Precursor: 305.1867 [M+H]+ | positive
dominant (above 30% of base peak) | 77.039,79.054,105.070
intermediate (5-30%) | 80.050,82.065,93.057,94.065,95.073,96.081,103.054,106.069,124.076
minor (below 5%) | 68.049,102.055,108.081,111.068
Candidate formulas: C17H24N2O3 (+2.4 ppm), C16H29ClO3 (-3.6 ppm), C11H25N6O2P (+5.8 ppm); 15 CHNOPSFCl formulas within 10 ppm. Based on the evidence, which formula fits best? C17H24N2O3. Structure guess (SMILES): COC(=O)CN1CCC(C(=O)NCc2ccc(C)cc2)CC1. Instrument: Bruker timsTOF Pro 2. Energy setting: 60 eV. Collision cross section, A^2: 178.9.
